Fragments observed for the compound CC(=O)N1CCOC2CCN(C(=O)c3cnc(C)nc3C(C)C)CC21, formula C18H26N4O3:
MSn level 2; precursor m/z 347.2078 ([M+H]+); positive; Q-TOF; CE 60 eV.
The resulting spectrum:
m/z RA
77.039 16
93.045 11
93.057 9
94.065 33
95.049 8
104.050 8
118.066 30
121.076 9
133.077 14
135.093 54
145.077 100
163.087 80
